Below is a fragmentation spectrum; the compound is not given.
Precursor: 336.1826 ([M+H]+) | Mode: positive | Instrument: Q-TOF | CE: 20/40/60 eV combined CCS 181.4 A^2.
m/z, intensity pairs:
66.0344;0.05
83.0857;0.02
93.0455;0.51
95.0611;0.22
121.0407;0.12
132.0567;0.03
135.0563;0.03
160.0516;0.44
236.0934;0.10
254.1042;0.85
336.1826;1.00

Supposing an [M+H]+ ion, M works out to 336.1826 - 1.0073 = 335.1753 Da.
26 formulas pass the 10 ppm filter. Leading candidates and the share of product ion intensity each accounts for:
C11H23ClFN9 +1.3 ppm, 94%
C19H21N5O +2.1 ppm, 100%
C17H26N3O2P -2.8 ppm, 100%
C18H26ClN3O -3.3 ppm, 100%
C14H21F4N5 +6.0 ppm, 88%
Result: C19H21N5O (+2.1 ppm, RDBE 12). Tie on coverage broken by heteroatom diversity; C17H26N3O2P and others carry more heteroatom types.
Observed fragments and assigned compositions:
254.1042 C13H12N5O+, loss of C6H10
236.0934 C13H10N5+, loss of C6H12O
160.0516 C8H6N3O+, loss of C11H16N2
132.0567 C7H6N3+, loss of C12H16N2O
121.0407 C6H5N2O+, loss of C13H17N3
95.0611 C5H7N2+, loss of C14H15N3O
93.0455 C5H5N2+, loss of C14H17N3O
Proposed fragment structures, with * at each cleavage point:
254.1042 *n1c(NC(=O)c2cnc(C)cn2)nc2ccccc21
160.0516 *C(=O)Nc1nc2ccccc2n1*
132.0567 *Nc1nc2ccccc2n1*
121.0407 *C(=O)c1cnc(C)cn1
Matched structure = N-(1-cyclohexyl-1H-1,3-benzodiazol-2-yl)-5-methylpyrazine-2-carboxamide, C19H21N5O, Cc1cnc(C(=O)Nc2nc3ccccc3n2C2CCCCC2)cn1
